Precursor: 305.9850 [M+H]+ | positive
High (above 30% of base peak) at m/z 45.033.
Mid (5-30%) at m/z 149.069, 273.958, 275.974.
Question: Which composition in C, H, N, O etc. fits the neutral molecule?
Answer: C7H8IN5O
Question: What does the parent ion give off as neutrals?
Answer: CH2O (formaldehyde) to 275.974; CH4O (methanol) to 273.958
Question: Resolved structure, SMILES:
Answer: COCn1ncnc1-n1cc(I)cn1
Question: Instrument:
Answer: Orbitrap ID-X
Question: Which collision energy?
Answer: NCE 30
